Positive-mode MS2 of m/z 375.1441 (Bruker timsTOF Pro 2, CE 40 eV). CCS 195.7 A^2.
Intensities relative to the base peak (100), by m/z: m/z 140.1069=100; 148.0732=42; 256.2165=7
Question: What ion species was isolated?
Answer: [M+Na]+
Question: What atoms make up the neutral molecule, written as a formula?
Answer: C19H20N4O3
Question: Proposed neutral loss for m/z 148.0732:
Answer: C12H9N3O2
Question: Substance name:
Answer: rac-2-{5-[(2R,5S)-5-(pyrrolidine-1-carbonyl)oxolan-2-yl]-1,2,4-oxadiazol-3-yl}-1H-indole
Question: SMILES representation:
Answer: C1(C(=O)N2CCCC2)CCC(c2nc(-c3cc4ccccc4[nH]3)no2)O1
